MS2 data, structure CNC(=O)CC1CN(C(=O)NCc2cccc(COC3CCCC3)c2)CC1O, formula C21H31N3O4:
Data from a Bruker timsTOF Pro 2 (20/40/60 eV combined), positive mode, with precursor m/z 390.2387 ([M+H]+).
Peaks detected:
strong:
304.1665 [C16H22N3O3+] 159.1135 [C7H15N2O2+]
medium:
120.0814 [C8H10N+] 105.0704 [C8H9+] 128.0713 [C6H10NO2+] 110.0607 [C6H8NO+] 146.0607 [C9H8NO+] 185.0929 [C8H13N2O3+]
